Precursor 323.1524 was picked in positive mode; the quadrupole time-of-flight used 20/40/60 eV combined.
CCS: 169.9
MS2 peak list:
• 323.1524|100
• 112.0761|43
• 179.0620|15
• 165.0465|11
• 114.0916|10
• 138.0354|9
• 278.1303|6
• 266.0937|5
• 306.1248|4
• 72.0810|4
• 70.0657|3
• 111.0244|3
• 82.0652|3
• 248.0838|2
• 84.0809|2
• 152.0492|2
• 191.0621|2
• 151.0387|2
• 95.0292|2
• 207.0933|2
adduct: [M+H]+
neutral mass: 322.1441
precursor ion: C15H20FN4O3+
formula: C15H19FN4O3
rdbe: 8
smiles: CN1CCOC(CN(CC(N)=O)c2nc3cc(F)ccc3o2)C1
